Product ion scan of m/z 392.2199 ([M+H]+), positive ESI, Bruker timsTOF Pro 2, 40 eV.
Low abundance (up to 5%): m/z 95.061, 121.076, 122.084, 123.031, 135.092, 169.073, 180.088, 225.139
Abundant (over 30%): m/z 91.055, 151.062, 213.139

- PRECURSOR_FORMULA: C21H26N7O+
- Single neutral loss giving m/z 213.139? C7H9N5O
- Signature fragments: 91.055 = benzyl/tropylium
- Which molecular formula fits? C21H25N7O
- Moieties: amide; aniline nitrogen; benzene ring; imidazole
- Resolved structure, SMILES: CC1(C)CN(C(=O)c2nc3n(n2)CCCN3)C1c1nccn1Cc1ccccc1
